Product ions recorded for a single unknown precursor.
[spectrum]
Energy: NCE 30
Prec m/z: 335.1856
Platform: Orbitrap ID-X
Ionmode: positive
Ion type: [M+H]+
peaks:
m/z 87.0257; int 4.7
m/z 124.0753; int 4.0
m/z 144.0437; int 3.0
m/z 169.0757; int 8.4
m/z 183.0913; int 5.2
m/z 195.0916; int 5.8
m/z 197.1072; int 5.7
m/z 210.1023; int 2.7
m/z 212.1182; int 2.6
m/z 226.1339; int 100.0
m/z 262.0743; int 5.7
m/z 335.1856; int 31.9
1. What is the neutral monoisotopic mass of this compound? 334.1794
2. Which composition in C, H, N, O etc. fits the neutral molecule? C20H22N4O
3. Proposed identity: 2-{1-[(5-cyclopropyl-1,2-oxazol-3-yl)methyl]piperidin-4-yl}-1,8-naphthyridine
4. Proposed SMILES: c1cnc2nc(C3CCN(Cc4cc(C5CC5)on4)CC3)ccc2c1
